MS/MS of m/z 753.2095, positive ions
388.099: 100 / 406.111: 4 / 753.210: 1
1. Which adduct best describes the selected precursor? [2M+Na]+
2. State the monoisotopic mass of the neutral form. 365.1100
3. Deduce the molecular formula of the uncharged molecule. C16H14F3N5O2
4. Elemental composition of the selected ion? C32H28F6N10NaO4+
5. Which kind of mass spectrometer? Bruker timsTOF Pro 2
6. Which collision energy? 20 eV
7. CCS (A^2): 261.5
